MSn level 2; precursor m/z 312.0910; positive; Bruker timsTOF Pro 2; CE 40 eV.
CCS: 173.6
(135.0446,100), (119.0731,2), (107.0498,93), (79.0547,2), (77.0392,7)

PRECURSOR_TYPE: [M+H]+
What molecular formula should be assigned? C14H17NO5S
Which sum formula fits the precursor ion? C14H18NO5S+
Note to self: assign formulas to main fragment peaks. 135.0446 C8H7O2+; 107.0498 C7H7O+; 77.0392 C6H5+
Anything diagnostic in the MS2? 77.0392 = phenyl
Anyone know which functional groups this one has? carboxylic acid; amide; sulfone; benzene ring
Structure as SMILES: C(c1ccc(C(=O)O)cc1)N(C)C(=O)C1CCCS1(=O)=O
